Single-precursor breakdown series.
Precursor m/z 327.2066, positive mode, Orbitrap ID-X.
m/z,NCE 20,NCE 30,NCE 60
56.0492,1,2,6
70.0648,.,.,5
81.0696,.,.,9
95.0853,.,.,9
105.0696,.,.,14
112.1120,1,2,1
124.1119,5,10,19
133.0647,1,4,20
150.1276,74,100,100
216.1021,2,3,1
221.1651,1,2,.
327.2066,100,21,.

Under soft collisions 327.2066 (C20H27N2O2+) leads; under hard collisions 150.1276 (C10H16N+) leads.
Which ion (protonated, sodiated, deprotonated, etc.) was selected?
[M+H]+
Major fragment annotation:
150.1276 C10H16N+, 133.0647 C9H9O+, 124.1119 C8H14N+, 105.0696 C8H9+
Which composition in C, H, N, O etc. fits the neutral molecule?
C20H26N2O2
What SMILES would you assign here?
O=C(C1CCc2ccccc2O1)N1CC(N2CC3CCCC3C2)C1
